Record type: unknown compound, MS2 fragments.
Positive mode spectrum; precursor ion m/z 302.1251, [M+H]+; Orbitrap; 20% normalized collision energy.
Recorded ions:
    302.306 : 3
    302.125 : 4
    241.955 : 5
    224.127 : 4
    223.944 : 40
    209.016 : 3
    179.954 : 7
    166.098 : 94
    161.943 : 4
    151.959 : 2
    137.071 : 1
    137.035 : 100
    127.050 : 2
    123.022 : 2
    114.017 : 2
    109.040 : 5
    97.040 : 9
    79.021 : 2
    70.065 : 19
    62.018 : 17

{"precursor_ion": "C14H16N5O3+", "fragments": "166.098 C8H12N3O+; 137.035 C6H5N2O2+; 109.040 C5H5N2O+; 97.040 C4H5N2O+; 70.065 C4H8N+", "formula": "C14H15N5O3", "groups": "amide; pyrrolidine", "smiles": "O=C(Cn1ncccc1=O)N1CCC(Oc2cnccn2)C1"}
